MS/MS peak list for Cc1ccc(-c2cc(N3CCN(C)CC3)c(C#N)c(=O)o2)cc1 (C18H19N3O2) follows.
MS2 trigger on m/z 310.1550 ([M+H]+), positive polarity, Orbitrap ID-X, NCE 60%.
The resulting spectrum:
mz         int        ion
42.034     30         C2H4N+
44.049     35         C2H6N+
58.065     128        C3H8N+
70.065     30         C4H8N+
85.076     218        C4H9N2+
86.060     23
91.054     176        C7H7+
105.069    21
109.064    99
119.049    999
119.060    173        C7H7N2+
207.104    21         C15H13N+
208.075    32         C14H10NO+
234.091    20         C16H12NO+
253.097    30         C15H13N2O2+
